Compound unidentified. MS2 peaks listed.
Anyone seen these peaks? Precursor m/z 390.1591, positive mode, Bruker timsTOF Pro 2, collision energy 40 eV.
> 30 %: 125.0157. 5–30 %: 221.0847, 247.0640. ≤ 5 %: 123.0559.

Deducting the [M+H]+ adduct from the precursor gives 390.1591 - 1.0073 = 389.1518 Da.
Taking C20H24ClN3O3 from the 104 candidates at 10 ppm (+3.1 ppm error, RDBE 10).
Annotated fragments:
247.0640 C13H12ClN2O+, loss of C7H13NO2
221.0847 C12H14ClN2+, loss of C8H11NO3
125.0157 C7H6Cl+, loss of C13H19N3O3; chlorobenzyl
Hence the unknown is Cc1nn(Cc2ccccc2Cl)c(C)c1C(=O)NC1CCC(C(=O)O)CC1, corresponding to C20H24ClN3O3.
